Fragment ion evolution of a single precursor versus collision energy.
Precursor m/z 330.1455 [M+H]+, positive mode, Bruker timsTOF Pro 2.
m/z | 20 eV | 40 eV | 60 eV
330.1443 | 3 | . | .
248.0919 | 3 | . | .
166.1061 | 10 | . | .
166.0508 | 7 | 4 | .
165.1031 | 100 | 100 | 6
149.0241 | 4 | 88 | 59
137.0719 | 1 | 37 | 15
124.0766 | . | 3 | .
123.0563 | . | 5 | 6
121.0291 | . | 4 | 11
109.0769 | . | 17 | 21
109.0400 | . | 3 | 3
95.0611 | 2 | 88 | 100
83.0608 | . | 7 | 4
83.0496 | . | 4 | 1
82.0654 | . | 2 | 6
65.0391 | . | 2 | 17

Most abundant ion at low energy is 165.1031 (C9H13N2O+); at high energy it is 95.0611 (C5H7N2+).
fragments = 165.1031 C9H13N2O+; 149.0241 C8H5O3+; 137.0719 C7H9N2O+; 121.0291 C7H5O2+; 109.0769 C6H9N2+; 95.0611 C5H7N2+; 65.0391 C5H5+
formula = C17H19N3O4
smiles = Cn1cc(C2OCCCC2NC(=O)c2cccc3c2OCO3)cn1
name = N-[(2R,3S)-2-(1-methyl-1H-pyrazol-4-yl)oxan-3-yl]-1,3-dioxaindane-4-carboxamide
